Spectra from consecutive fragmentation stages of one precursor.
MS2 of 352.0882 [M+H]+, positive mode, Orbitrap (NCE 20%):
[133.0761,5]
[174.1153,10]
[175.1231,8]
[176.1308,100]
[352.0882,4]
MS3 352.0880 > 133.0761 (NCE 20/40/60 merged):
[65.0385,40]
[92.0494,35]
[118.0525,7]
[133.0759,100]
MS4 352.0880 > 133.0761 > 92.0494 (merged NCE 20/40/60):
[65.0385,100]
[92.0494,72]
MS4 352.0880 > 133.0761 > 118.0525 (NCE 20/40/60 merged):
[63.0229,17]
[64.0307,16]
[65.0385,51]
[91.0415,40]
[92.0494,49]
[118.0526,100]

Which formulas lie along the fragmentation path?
C16H19ClN3O2S+ -(C8H10ClNO2S)-> C8H9N2+ -(C2H3N)-> C6H6N+
C16H19ClN3O2S+ -(C8H10ClNO2S)-> C8H9N2+ -(CH3)-> C7H6N2+
1. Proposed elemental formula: C16H18ClN3O2S
2. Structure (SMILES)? CC1CN(C)c2ccccc2N(S(=O)(=O)c2cncc(Cl)c2)C1
